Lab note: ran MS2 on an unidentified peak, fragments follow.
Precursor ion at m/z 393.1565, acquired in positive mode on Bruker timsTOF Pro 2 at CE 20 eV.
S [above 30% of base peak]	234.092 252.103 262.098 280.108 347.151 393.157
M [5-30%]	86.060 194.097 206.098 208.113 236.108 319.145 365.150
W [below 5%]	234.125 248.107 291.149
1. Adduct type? [M+H]+
2. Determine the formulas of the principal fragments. 347.151 C20H19N4O2+; 262.098 C16H12N3O+; 86.060 C4H8NO+
3. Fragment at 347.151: C20H19N4O2+
4. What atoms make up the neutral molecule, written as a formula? C21H20N4O4
5. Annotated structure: Cc1c(C(=O)N2CCOCC2C(=O)O)nnn1-c1ccc(-c2ccccc2)cc1
6. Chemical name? 4-(1-{[1,1'-biphenyl]-4-yl}-5-methyl-1H-1,2,3-triazole-4-carbonyl)morpholine-3-carboxylic acid
